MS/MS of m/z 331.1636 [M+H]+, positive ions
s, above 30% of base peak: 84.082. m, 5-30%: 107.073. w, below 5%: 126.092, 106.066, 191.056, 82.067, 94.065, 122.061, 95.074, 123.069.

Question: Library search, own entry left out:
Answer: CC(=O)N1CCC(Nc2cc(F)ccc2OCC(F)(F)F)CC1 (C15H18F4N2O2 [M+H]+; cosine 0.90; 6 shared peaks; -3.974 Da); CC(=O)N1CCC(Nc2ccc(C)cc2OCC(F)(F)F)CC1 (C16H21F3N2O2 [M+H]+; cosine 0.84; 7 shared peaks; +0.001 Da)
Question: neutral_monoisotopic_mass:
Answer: 330.1555
Question: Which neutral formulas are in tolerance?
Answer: C16H21F3N2O2 (+2.5 ppm), C15H23FN2O5 (-8.4 ppm), C19H18N6 (-9.0 ppm); 47 CHNOPSFCl formulas within 10 ppm
Question: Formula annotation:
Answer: C16H21F3N2O2
Question: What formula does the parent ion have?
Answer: C16H22F3N2O2+
Question: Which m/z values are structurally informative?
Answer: 84.082 = tetrahydropyridinium (piperidine type)
Question: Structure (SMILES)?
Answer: CC(=O)N1CCC(Nc2cccc(OCC(F)(F)F)c2C)CC1
Question: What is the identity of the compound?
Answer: 1-(4-{[2-methyl-3-(2,2,2-trifluoroethoxy)phenyl]amino}piperidin-1-yl)ethan-1-one
Question: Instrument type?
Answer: Bruker timsTOF Pro 2
Question: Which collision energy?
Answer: 60 eV
Question: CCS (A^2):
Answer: 174.7
